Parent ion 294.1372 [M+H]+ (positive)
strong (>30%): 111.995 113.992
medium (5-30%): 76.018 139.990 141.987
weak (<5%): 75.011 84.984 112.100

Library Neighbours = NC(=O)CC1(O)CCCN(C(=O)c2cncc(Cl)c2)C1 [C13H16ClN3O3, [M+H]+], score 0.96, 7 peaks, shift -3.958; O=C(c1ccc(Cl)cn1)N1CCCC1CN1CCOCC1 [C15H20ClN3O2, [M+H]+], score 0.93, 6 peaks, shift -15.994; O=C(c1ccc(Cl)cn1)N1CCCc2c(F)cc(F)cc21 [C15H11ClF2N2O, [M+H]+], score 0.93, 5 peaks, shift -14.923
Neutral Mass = 293.1295
Formula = C15H20ClN3O
Precursor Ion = C15H21ClN3O+
Fragments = 139.990 C6H3ClNO+, 111.995 C5H3ClN+, 76.018 C5H2N+
Groups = amide; tertiary amine; pyridine; aryl chloride
Name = 1-(5-chloropyridine-3-carbonyl)-4-cyclopropyl-6-methyl-1,4-diazepane
Smiles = C1(C)CN(C(=O)c2cncc(Cl)c2)CCN(C2CC2)C1
Instrument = Bruker timsTOF Pro 2
Collision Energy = 60 eV
Ccs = 167.7
